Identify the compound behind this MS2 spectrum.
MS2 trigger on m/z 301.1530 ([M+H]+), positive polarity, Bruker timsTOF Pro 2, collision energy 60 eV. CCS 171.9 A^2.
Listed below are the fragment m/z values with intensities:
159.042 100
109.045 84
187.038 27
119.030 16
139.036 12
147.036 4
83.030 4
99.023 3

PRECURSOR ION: C15H20F3N2O+
FORMULA: C15H19F3N2O
SMILES: Cc1ccc(C(=O)N(C)C2(CN)CCC2)cc1C(F)(F)F
